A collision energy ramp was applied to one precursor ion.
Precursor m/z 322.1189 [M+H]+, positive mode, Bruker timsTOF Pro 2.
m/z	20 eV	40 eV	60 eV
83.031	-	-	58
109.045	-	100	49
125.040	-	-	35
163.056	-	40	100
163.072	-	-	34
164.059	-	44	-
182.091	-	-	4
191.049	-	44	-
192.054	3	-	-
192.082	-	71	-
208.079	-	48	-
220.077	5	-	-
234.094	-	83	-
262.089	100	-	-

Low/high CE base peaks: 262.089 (C14H13FNO3+) / 163.056 (C10H8FO+).
Fragments: 262.089 C14H13FNO3+; 234.094 C13H13FNO2+; 208.079 C11H11FNO2+; 192.082 C11H11FNO+; 163.056 C10H8FO+; 109.045 C7H6F+
Formula: C15H16FN3O4
Smiles: NC(=O)NC(=O)CCN1C(=O)CC(Cc2ccc(F)cc2)C1=O
Name: (3-{3-[(4-fluorophenyl)methyl]-2,5-dioxopyrrolidin-1-yl}propanoyl)urea
